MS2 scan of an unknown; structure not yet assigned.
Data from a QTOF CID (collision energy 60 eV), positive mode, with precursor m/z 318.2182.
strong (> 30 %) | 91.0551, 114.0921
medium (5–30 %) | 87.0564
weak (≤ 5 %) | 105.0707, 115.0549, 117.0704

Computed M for [M+H]+: 318.2182 - 1.0073 = 317.2109
Exam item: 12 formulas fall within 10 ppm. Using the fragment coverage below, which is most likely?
C11H27N9S -0.3 ppm, 62%
C15H28FN3O3 -1.7 ppm, 99%
C18H27N3O2 +1.9 ppm, 100%
C11H24FN9O +6.7 ppm, 99%
Parsimony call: C18H27N3O2 (+1.9 ppm, RDBE 7) beats C15H28FN3O3, which covers the fragments equally but needs more heteroatom kinds.
Subformula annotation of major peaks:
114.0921 C6H12NO+, loss of C12H16N2O
91.0551 C7H7+, loss of C11H21N3O2; benzyl/tropylium
87.0564 C3H7N2O+, loss of C15H21NO
Correct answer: CC(C)C(=O)NCCNC(=O)NC(c1ccccc1)C1CCC1 with formula C18H27N3O2
